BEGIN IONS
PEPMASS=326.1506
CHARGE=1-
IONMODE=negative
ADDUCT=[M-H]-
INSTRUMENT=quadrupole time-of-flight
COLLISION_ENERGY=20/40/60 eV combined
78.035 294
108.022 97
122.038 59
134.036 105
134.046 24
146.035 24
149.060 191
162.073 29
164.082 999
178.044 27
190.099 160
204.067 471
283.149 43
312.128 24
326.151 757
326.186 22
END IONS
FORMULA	C18H21N3O3
GROUPS	methoxy, urea, benzene ring, pyridine
SMILES	COc1cccc2c1OCC(NC(=O)N(C)Cc1ccncc1)C2
